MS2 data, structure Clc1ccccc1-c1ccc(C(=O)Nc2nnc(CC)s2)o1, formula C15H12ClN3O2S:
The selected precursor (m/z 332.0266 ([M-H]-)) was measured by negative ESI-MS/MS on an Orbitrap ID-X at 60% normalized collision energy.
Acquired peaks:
245.0115 999
177.0105 188 C10H6ClO-
41.0028 131
202.0058 82 C11H5ClNO-
202.9896 67 C11H4ClO2-
41.9980 39 CNO-
135.0001 22
